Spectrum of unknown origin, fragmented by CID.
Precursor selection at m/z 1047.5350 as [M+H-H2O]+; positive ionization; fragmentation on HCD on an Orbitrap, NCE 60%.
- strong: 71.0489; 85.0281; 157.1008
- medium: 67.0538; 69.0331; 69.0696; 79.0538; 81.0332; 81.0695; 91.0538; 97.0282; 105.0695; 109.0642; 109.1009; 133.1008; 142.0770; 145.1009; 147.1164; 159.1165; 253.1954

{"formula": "C51H84O23", "smiles": "CC(CCC1(O)OC2CC3C4CC=C5CC(OC6OC(CO)C(O)C(OC7OC(CO)C(O)C(O)C7O)C6OC6OC(C)C(O)C(O)C6O)CCC5(C)C4CCC3(C)C2C1C)COC1OC(CO)C(O)C(O)C1O", "name": "Protogracillin"}
